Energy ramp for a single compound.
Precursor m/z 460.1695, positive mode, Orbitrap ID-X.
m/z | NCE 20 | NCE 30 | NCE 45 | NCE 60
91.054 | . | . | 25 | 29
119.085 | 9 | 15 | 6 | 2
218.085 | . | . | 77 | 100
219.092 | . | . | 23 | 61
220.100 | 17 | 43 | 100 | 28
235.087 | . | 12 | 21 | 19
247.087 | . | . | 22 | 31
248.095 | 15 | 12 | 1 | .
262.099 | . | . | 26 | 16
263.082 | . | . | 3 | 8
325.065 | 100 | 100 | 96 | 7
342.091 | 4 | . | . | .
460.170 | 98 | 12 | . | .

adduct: [M+H]+
fragments: 262.099 C16H12N3O+, 248.095 C16H12N2O+, 247.087 C16H11N2O+, 219.092 C15H11N2+, 119.085 C9H11+, 91.054 C7H7+
formula: C26H25N3O3S
smiles: c1cccc(C(CC)NC(=O)c2c(NS(C)(=O)=O)c(-c3ccccc3)nc3ccccc23)c1
name: Pavinetant
